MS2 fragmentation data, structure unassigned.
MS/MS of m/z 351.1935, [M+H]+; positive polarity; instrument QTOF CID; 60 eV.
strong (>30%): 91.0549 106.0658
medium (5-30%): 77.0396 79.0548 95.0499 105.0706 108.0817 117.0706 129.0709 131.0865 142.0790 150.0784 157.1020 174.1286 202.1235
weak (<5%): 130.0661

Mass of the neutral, [M+H]+ basis: 351.1935 - 1.0073 = 350.1862 Da
Of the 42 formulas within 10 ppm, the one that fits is C19H22N6O (+2.0 ppm, RDBE 12).
How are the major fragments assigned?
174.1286 C12H16N+, loss of C7H7N5O
108.0817 C7H10N+, loss of C12H13N5O
106.0658 C7H8N+, loss of C12H15N5O
95.0499 C6H7O+, loss of C13H16N6
91.0549 C7H7+, loss of C12H16N6O; benzyl/tropylium
79.0548 C6H7+, loss of C13H16N6O
77.0396 C6H5+, loss of C13H18N6O; phenyl
Proposed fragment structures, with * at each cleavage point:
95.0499 *C(=O)C1CCCC1
91.0549 *Cc1cccc(*)c1
79.0548 *c1cccc(*)c1
77.0396 *c1cccc(*)c1
The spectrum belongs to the C19H22N6O compound Cn1cc2c(NCc3cccc(NC(=O)C4CCCC4)c3)ncnc2n1.
Remember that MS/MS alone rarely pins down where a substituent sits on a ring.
